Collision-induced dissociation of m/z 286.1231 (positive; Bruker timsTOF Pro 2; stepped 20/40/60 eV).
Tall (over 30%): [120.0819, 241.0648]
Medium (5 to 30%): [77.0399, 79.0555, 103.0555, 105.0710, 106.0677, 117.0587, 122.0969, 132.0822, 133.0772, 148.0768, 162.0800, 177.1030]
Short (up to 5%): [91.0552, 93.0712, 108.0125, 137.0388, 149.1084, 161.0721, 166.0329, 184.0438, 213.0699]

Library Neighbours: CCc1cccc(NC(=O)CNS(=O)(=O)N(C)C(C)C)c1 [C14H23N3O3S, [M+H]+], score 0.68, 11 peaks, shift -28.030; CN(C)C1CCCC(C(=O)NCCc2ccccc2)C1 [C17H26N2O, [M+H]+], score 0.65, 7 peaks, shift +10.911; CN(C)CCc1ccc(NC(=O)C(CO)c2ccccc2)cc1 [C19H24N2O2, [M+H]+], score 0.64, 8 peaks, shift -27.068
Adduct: [M+H]+
Neutral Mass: 285.1147
Formula: C12H19N3O3S
Neutral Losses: C2H7N (dimethylamine or ethylamine) to 241.0648
Diagnostic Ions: 77.0399 = phenyl
Smiles: c1ccc(C)c(NC(=O)CNS(=O)(=O)N(C)C)c1C
